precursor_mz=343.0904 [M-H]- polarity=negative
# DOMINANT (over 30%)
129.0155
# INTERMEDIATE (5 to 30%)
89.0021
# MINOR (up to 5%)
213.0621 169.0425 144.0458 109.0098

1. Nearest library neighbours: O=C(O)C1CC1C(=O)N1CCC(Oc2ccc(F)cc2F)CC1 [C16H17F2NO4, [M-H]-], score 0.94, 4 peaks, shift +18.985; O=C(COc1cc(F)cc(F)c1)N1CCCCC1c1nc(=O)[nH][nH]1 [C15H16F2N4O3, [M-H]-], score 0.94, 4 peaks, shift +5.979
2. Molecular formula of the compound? C18H14F2N2O3
3. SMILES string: O=C(NCCOc1ccc(F)c(F)c1)c1cc2ccccc2c(=O)[nH]1
4. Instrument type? Bruker timsTOF Pro 2
5. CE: 40 eV
6. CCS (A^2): 255.8
